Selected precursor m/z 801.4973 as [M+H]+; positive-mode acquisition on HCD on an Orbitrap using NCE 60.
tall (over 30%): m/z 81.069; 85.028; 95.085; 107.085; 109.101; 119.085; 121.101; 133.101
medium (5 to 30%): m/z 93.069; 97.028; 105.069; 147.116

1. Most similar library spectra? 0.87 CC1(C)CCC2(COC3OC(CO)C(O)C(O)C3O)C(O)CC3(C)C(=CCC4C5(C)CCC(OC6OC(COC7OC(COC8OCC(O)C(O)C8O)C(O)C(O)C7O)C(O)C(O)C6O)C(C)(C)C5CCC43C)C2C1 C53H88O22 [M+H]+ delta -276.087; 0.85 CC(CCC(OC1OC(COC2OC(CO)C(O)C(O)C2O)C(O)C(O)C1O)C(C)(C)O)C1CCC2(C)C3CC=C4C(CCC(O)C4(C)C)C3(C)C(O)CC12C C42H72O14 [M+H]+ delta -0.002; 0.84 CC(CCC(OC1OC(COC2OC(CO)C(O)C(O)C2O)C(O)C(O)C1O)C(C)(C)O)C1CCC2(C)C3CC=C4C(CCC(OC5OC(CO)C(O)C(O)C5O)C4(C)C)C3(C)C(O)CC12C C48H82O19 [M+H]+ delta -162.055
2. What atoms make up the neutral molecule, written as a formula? C42H72O14
3. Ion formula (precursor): C42H73O14+
4. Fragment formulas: 133.101 C10H13+; 121.101 C9H13+; 119.085 C9H11+; 109.101 C8H13+; 107.085 C8H11+; 95.085 C7H11+; 85.028 C4H5O2+; 81.069 C6H9+
5. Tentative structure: CC(CCC(OC1OC(CO)C(O)C(O)C1OC1OC(CO)C(O)C(O)C1O)C(C)(C)O)C1CCC2(C)C3CC=C4C(CCC(O)C4(C)C)C3(C)C(O)CC12C
6. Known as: Mogroside II-A
